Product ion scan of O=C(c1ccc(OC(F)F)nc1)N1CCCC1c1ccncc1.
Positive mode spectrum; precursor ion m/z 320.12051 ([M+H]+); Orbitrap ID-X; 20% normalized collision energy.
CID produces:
320.12034;100 270.12378;13
175.08644;5 172.02044;4
